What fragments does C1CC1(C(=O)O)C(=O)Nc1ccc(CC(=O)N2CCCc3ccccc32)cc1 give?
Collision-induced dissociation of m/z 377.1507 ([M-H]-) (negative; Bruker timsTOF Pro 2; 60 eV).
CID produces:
[128.051]=12 = C9H6N-
[130.067]=43 = C9H8N-
[132.083]=100 = C9H10N-
[173.085]=10 = C11H11NO-
CCS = 198.2
